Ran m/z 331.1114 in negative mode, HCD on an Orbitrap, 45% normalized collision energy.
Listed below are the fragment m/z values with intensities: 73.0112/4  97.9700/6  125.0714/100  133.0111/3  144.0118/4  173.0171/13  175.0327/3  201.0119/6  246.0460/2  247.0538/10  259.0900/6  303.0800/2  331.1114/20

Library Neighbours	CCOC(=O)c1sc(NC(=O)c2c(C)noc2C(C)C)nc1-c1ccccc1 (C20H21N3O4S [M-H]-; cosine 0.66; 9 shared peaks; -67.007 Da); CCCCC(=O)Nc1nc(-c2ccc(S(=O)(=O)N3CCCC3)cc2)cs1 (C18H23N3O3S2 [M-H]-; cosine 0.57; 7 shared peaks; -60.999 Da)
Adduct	[M-H]-
Candidate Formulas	C20H16F4 (-0.4 ppm), C19H21ClO3 (+2.3 ppm), C17H20N2O3S (-2.4 ppm); 39 CHNOPSFCl formulas within 5 ppm
Formula	C17H20N2O3S
Precursor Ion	C17H19N2O3S-
Smiles	C(CC)CC(=O)Nc1nc(-c2ccccc2)c(C(=O)OCC)s1
